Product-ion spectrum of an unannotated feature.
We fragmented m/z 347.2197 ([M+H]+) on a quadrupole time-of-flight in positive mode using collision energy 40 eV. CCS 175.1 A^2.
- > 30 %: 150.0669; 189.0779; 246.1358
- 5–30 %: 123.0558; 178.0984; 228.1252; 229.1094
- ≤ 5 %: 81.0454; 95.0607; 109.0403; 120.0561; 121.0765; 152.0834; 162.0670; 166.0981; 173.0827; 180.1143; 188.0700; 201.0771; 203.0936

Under [M+H]+, neutral M equals 347.2197 - 1.0073 = 346.2124 Da.
Only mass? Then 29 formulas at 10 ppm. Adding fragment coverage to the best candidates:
C14H27FN6O3 -1.3 ppm, 98%
C17H26N6O2 +2.0 ppm, 100%
C12H27ClN10 +4.5 ppm, 95%
C15H25F3N6 +9.1 ppm, 93%
Equal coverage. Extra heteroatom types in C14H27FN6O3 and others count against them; C17H26N6O2 stands (+2.0 ppm, RDBE 8).
Subformula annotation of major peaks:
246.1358 C12H16N5O+, loss of C5H11NO
229.1094 C12H13N4O+, loss of C5H14N2O
228.1252 C12H14N5+, loss of C5H13NO2
189.0779 C9H9N4O+, loss of C8H18N2O
178.0984 C9H12N3O+, loss of C8H15N3O
150.0669 C7H8N3O+, loss of C10H19N3O
123.0558 C6H7N2O+, loss of C11H20N4O
Formula C17H26N6O2 - structure COC1CCN(Cc2cn(C)nc2C(=O)NCCCn2ccnc2)C1.
